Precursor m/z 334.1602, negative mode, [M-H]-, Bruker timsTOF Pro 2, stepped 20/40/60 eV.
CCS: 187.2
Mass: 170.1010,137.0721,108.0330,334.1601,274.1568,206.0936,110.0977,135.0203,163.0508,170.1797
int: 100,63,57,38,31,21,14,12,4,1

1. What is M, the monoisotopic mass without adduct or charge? 335.1667
2. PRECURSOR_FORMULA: C17H24N3O2S-
3. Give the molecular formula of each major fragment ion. 274.1568 C15H20N3O2-, 206.0936 C10H12N3O2-, 170.1010 C9H16NS-, 137.0721 C7H9N2O-, 108.0330 C5H4N2O-
4. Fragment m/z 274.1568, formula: C15H20N3O2-
5. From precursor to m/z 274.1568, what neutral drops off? C2H4S
6. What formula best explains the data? C17H25N3O2S
7. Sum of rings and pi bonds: 7
8. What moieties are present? urea; thioether; pyridine
9. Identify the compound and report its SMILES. CCn1cc(NC(=O)N2CCSC3(CCCCC3)C2)ccc1=O
